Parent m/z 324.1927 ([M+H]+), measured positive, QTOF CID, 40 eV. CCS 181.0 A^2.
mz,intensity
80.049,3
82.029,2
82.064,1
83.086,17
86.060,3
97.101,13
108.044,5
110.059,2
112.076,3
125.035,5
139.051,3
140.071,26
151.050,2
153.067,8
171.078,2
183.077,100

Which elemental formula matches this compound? C16H25N3O4. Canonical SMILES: COCCn1cc(CNC(=O)CC2(C)CCCC2)c(=O)[nH]c1=O.
